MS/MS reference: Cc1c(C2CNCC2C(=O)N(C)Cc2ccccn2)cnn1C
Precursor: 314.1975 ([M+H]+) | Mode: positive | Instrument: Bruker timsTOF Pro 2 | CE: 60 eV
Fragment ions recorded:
80.050;19 C5H6N+
92.051;47 C6H6N+
94.066;7 C6H8N+
109.077;100 C6H9N2+
121.077;21 C7H9N2+
123.093;40 C7H11N2+
138.103;12 C7H12N3+
150.104;7 C8H12N3+
